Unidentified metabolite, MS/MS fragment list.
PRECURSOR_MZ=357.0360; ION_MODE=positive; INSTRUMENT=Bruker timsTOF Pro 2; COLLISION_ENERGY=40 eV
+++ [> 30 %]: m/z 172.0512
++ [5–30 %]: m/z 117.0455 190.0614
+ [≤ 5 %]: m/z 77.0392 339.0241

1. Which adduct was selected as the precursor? [M+H]+
2. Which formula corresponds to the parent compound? C16H13BrN4O
3. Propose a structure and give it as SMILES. Cc1ccc(NC(=O)c2ncn(-c3ccccc3)n2)c(Br)c1
